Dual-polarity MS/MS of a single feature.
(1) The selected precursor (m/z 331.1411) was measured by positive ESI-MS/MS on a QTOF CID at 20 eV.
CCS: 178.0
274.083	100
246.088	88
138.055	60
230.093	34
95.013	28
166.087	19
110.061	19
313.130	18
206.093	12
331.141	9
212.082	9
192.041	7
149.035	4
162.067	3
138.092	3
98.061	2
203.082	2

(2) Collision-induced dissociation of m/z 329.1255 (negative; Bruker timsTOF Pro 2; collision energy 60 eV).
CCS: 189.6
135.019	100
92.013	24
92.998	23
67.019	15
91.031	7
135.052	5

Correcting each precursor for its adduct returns 330.1338 from 331.1411 as [M+H]+, 330.1328 from 329.1255 as [M-H]-.
Formula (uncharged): C16H18N4O4. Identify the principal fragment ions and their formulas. from the [M-H]- precursor, 135.019 C6H3N2O2-, 91.031 C5H3N2-, 67.019 C4H3O-. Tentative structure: O=C(NCc1noc(-c2ccco2)n1)C1(C(=O)NC2CC2)CCC1.
